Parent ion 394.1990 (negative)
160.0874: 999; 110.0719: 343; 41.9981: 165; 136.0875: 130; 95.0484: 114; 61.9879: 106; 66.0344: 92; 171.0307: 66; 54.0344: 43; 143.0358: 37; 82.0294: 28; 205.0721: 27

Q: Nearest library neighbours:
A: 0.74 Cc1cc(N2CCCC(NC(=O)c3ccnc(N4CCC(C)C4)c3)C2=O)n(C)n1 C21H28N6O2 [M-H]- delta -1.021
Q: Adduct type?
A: [M-H]-
Q: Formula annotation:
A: C20H25N7O2
Q: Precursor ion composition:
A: C20H24N7O2-
Q: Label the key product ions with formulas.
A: 160.0874 C9H10N3-, 136.0875 C7H10N3-, 110.0719 C5H8N3-, 95.0484 C4H5N3-, 41.9981 CNO-
Q: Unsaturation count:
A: 12
Q: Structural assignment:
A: Cc1cc(N2CCCC(NC(=O)c3cnc4c(cnn4C(C)C)c3)C2=O)n(C)n1
Q: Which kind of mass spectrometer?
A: Orbitrap ID-X
Q: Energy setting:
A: 60% (normalized)
